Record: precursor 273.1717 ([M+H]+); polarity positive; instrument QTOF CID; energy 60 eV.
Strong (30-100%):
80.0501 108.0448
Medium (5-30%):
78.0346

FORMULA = C15H20N4O
SMILES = Cn1cccc1C(=O)Nc1cc(C2CCCCC2)[nH]n1
